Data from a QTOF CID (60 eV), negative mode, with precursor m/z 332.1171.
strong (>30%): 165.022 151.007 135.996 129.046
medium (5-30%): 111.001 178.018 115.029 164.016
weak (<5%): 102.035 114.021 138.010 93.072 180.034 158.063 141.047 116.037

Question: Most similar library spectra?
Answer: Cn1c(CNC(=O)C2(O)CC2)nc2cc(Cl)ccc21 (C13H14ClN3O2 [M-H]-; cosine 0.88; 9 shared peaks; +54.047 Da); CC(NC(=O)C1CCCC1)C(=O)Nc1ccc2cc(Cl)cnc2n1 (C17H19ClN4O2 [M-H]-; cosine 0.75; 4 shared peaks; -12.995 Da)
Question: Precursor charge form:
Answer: [M-H]-
Question: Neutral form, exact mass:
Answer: 333.1244
Question: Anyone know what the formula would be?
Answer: C17H20ClN3O2
Question: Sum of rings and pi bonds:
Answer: 9
Question: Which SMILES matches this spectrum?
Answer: Cn1c(CNC(=O)C2CC23CCOCC3)nc2cc(Cl)ccc21
